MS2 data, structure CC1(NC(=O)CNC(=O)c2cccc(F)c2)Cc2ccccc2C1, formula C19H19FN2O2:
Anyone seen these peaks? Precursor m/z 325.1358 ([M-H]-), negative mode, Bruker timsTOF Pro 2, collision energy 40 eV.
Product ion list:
75.0244(0.13);95.0305(1.00);99.0201(0.82);105.0709(0.12);114.0358(0.04);134.0416(0.41);152.0518(0.51);177.0461(0.11);178.0307(0.46);195.0586(0.95).
